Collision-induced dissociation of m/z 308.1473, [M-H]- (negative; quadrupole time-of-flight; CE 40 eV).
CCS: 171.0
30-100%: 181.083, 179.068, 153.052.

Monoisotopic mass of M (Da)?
309.1540
Label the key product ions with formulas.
181.083 C11H11F2-, 179.068 C11H9F2-, 153.052 C9H7F2-
Loss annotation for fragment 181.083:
C6H9NO2
Which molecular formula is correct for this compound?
C17H21F2NO2
From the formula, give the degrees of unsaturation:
7
Functional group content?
amide, alcohol, benzene ring, aryl fluoride
Annotated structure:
C1CCC(NC(=O)C2(c3cc(F)cc(F)c3)CCCC2)C1O
